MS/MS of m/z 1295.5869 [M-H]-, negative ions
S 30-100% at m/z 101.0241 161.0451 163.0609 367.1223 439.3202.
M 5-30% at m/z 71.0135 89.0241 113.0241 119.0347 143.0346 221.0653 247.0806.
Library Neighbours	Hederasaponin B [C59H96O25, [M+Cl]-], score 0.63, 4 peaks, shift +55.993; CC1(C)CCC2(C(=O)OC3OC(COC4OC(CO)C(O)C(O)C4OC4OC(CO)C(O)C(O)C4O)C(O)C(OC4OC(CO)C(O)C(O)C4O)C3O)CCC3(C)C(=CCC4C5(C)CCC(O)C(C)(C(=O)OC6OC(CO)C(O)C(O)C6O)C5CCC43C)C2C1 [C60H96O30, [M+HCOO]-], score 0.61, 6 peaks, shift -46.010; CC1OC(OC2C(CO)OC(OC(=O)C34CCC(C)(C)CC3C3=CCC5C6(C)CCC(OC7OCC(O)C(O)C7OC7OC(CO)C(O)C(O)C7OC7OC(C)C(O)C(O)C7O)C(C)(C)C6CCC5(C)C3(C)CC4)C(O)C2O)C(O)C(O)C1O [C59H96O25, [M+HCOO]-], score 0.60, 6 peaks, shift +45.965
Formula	C60H96O30
Fragments	367.1223 C14H23O11-, 247.0806 C10H15O7-, 163.0609 C6H11O5-, 161.0451 C6H9O5-, 101.0241 C4H5O3-
Diagnostic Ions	113.0241 = hexuronic-acid or hexose ring fragment
Groups	carboxylic acid; ester; alcohol; glycoside
Smiles	C1(O)C(COC2OC(CO)C(OC3OC(C)C(O)C(O)C3O)C(O)C2O)OC(OC(=O)C23CCC(C)(C)CC2C2=CCC4C5(C)CC(O)C(OC6OC(CO)C(O)C(O)C6O)C(C)(C(=O)O)C5CCC4(C)C2(C)CC3)C(OC2OC(CO)C(O)C(O)C2O)C1O
Instrument	Orbitrap ID-X
Collision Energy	NCE 20/30/60 merged
